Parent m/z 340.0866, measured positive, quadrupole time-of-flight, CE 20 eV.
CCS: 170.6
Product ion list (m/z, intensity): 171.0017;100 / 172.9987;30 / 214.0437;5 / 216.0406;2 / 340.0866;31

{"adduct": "[M+H]+", "formula": "C15H15ClFN3O3", "groups": "amide; benzene ring; morpholine; aryl fluoride; aryl chloride", "smiles": "c1(C)cc(C(=O)N2CCOC(c3nnc(C)o3)C2)c(Cl)cc1F"}
